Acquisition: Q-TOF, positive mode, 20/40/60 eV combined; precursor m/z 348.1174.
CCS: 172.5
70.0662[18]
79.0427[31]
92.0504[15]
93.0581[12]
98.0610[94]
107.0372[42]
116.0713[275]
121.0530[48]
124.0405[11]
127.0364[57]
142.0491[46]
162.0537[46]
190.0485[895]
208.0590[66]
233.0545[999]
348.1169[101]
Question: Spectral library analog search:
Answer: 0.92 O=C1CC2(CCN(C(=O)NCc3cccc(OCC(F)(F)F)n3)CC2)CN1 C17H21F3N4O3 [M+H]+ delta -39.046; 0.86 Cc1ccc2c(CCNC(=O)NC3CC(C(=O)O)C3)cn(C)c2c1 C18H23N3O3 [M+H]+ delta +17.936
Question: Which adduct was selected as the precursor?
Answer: [M+H]+
Question: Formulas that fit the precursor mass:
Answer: C11H26ClN3O3S2 (-0.8 ppm), C14H16F3N3O4 (+2.4 ppm), C13H21ClF3NO4 (-2.9 ppm), C10H21ClF2N5O2P (+3.4 ppm), C15H22ClNO6 (-9.9 ppm); 79 CHNOPSFCl formulas within 10 ppm
Question: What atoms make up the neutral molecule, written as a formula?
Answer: C14H16F3N3O4
Question: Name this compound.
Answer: 1-({[6-(2,2,2-trifluoroethoxy)pyridin-2-yl]methyl}carbamoyl)pyrrolidine-3-carboxylic acid
Question: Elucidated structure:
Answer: O=C(O)C1CCN(C(=O)NCc2cccc(OCC(F)(F)F)n2)C1
